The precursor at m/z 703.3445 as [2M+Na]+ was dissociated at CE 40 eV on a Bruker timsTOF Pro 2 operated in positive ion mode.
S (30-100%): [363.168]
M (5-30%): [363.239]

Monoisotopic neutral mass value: 340.1787. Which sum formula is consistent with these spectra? C20H24N2O3.
